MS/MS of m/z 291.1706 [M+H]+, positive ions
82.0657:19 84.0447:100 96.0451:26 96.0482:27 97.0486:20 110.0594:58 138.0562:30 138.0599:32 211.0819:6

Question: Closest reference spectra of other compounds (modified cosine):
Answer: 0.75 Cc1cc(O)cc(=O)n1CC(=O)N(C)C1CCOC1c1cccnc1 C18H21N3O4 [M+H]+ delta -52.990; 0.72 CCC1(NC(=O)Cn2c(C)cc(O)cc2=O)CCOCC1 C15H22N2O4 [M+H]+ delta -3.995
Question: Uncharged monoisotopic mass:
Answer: 290.1630
Question: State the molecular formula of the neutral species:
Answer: C16H22N2O3
Question: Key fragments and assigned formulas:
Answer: 138.0562 C7H8NO2+; 110.0594 C6H8NO+; 96.0451 C5H6NO+; 84.0447 C4H6NO+; 82.0657 C5H8N+
Question: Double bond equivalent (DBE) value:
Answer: 7
Question: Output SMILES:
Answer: Cc1cc(O)cc(=O)n1CC(=O)NCC1(C2CC2)CCC1
Question: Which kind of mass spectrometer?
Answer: Bruker timsTOF Pro 2
Question: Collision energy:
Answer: 60 eV
Question: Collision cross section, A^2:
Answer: 253.1
